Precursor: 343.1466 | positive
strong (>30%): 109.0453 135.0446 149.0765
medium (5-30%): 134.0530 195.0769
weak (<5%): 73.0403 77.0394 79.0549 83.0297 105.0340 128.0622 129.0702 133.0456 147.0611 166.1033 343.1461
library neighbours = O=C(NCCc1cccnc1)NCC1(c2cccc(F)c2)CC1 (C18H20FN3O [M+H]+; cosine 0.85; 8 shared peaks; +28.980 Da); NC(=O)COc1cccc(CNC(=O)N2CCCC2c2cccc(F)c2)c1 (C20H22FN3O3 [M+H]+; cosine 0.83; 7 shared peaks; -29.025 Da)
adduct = [M+H]+
formula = C19H19FN2O3
fragments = 195.0769 C9H11N2O3+, 149.0765 C10H10F+, 147.0611 C10H8F+, 135.0446 C8H7O2+, 134.0530 C9H7F+, 129.0702 C10H9+, 109.0453 C7H6F+
rdbe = 11
smiles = O=C(NCc1ccc2c(c1)OCO2)NC1CCCc2cc(F)ccc21
instrument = Bruker timsTOF Pro 2
collision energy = 20/40/60 eV combined
